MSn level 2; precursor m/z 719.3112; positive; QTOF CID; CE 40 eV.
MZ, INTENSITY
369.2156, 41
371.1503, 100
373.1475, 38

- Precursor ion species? [2M+Na]+
- Formula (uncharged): C19H25ClN2O2
